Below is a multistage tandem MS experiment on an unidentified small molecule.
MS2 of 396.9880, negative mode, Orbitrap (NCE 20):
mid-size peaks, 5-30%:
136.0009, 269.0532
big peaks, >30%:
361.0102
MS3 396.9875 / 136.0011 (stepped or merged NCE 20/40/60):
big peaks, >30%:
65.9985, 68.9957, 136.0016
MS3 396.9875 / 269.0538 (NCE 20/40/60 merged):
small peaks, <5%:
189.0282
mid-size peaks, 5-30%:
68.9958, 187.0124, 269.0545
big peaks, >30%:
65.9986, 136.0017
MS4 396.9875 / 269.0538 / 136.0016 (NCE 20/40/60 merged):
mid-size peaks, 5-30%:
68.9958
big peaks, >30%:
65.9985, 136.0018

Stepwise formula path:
C13H9ClF3N2O5S-, minus C9H8ClNO4S gives C4HF3NO-
Adduct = [M+Cl]-
Formula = C13H9F3N2O5S
Smiles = O=S(=O)(NCc1ccco1)c1ccc(-c2cc(C(F)(F)F)on2)o1
Name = N-[(FURAN-2-YL)METHYL]-5-[5-(TRIFLUOROMETHYL)-1,2-OXAZOL-3-YL]FURAN-2-SULFONAMIDE
